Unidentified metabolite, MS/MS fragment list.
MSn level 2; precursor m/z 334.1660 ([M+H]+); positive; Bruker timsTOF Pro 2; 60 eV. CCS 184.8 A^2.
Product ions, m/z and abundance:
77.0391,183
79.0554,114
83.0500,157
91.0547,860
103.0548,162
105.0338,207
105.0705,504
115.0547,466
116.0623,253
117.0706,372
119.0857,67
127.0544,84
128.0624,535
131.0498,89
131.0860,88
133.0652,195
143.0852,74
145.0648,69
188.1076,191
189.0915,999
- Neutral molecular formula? C18H23NO5
- Tentative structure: O=C(O)CC1(NC(=O)c2ccc(C3CCOCC3)cc2)CCOC1
